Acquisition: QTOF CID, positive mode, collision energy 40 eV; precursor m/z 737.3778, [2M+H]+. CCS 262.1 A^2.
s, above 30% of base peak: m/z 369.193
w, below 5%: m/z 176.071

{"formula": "C20H24N4O3", "fragments": "369.193 C20H25N4O3+", "smiles": "CC(=O)Nc1cccc(C(=O)NCc2cccc(N3CCOCC3)n2)c1C"}
